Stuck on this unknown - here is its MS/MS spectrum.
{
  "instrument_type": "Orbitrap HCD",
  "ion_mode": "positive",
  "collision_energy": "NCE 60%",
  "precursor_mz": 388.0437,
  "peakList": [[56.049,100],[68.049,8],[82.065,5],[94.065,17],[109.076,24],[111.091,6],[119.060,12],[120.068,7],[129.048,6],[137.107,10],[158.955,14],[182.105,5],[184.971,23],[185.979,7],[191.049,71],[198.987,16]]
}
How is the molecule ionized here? [M+H]+. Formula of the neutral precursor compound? C13H18BrN5O2S. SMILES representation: C(C1CN(S(=O)(=O)c2cn(CC)c(C)n2)C1)n1cc(Br)cn1. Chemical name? 4-({3-[(4-bromo-1H-pyrazol-1-yl)methyl]azetidin-1-yl}sulfonyl)-1-ethyl-2-methyl-1H-imidazole.
